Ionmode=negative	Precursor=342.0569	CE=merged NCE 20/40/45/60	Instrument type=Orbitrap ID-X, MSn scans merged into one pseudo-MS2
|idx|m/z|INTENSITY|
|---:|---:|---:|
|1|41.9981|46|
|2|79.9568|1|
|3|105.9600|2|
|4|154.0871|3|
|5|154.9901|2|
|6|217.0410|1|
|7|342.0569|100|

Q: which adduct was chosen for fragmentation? [M-H]-. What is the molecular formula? C15H18ClNO4S. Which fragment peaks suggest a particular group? 41.9981 = cyanate. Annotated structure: CC1(C(=O)NS(=O)(=O)Cc2cccc(Cl)c2)CC2CCC1O2.
